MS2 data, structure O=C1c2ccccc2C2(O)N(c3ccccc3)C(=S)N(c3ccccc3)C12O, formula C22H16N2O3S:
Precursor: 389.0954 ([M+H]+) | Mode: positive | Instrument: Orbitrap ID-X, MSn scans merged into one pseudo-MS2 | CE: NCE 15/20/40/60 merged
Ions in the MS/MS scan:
93.057 / 0.16
94.065 / 0.30
95.049 / 0.07
104.049 / 0.24
105.033 / 0.05
111.026 / 0.09
133.028 / 0.14
136.021 / 0.19
195.092 / 0.05
229.080 / 0.07
236.071 / 0.21
389.095 / 1.00
